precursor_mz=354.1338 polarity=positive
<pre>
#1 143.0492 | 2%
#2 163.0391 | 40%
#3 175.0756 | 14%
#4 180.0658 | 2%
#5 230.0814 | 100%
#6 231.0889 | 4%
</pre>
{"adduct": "[M+H]+", "formula": "C20H19NO5", "fragments": "231.0889 C13H13NO3+; 230.0814 C13H12NO3+; 175.0756 C11H11O2+; 163.0391 C9H7O3+", "groups": "ester, amide, methoxy, benzene ring, alkyne", "smiles": "COC(=O)c1ccc(C(=O)NCC#CCOc2ccccc2OC)cc1", "instrument": "Orbitrap ID-X", "collision_energy": "20% (normalized)"}
